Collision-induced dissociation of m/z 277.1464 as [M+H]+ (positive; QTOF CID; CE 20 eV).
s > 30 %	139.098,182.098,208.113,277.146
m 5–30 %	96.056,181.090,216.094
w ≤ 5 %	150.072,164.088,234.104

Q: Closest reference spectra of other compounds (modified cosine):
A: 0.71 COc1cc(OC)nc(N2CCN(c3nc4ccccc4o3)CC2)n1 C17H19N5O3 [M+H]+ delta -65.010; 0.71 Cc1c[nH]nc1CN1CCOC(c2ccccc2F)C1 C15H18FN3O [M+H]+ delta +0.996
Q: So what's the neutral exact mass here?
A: 276.1386
Q: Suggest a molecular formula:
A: C14H17FN4O
Q: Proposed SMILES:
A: CC(c1nnc[nH]1)N1CCOC(c2cccc(F)c2)C1
Q: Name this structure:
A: 2-(3-fluorophenyl)-4-[1-(4H-1,2,4-triazol-3-yl)ethyl]morpholine
